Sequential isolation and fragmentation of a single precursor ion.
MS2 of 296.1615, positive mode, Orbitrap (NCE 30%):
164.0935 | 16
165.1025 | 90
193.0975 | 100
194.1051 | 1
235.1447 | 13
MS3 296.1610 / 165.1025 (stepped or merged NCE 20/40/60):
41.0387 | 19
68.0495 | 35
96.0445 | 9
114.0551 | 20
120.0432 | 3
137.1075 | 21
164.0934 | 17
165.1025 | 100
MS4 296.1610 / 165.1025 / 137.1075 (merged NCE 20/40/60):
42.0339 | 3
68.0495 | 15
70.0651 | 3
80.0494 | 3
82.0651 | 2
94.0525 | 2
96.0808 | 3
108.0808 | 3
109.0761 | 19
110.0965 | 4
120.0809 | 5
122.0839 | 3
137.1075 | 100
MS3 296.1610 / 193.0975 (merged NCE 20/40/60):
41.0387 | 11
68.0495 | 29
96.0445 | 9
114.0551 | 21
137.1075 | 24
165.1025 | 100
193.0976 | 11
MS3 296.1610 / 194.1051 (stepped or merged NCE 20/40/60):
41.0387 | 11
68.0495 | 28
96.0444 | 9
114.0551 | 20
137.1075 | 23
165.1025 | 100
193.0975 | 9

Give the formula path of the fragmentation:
C14H22N3O4+, minus C5H9NO3 gives C9H13N2O+, minus CO gives C8H13N2+
C14H22N3O4+, minus C4H9NO2 gives C10H13N2O2+
C14H22N3O4+, minus C4H8NO2 gives C10H14N2O2+
Question: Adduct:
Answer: [M+H]+
Question: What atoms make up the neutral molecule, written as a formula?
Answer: C14H21N3O4
Question: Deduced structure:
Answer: C1CCN2C(=O)C3(CC(C)OC(N)=O)CCCN3C(=O)C12
Question: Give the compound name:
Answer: 1-(5,10-dioxo-2,3,5a,6,7,8-hexahydro-1H-dipyrrolo[1,2-d:1',2'-f]pyrazin-10a-yl)propan-2-yl carbamate
